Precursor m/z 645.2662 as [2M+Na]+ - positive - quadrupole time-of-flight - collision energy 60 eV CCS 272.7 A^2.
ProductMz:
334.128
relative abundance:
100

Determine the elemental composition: C16H17N5O2. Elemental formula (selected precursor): C32H34N10NaO4+.
